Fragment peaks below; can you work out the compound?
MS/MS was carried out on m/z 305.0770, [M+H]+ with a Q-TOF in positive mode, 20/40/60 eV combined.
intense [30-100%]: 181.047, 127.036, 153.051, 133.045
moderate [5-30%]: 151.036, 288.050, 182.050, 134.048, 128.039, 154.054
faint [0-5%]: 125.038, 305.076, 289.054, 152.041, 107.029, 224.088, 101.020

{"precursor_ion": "C12H15F2N2O3S+", "fragments": "181.047 C10H7F2O+; 153.051 C9H7F2+; 151.036 C9H5F2+; 133.045 C9H6F+; 127.036 C7H5F2+", "formula": "C12H14F2N2O3S", "groups": "amide, sulfonamide, benzene ring, aryl fluoride", "smiles": "NS(=O)(=O)CCNC(=O)C1CC1c1cc(F)ccc1F"}
